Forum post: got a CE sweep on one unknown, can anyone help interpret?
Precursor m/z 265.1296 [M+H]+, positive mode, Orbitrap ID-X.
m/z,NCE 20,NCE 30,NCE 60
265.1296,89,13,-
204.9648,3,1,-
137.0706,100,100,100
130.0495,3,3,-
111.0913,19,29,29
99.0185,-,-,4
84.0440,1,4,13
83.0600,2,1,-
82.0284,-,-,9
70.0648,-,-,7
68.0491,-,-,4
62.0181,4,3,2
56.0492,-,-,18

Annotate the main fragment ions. 137.0706 C7H9N2O+; 111.0913 C6H11N2+; 84.0440 C4H6NO+; 56.0492 C3H6N+. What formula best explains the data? C12H16N4O3. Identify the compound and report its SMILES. Cc1nn(C)c(C)c1C(=O)NC1CCC(=O)NC1=O.
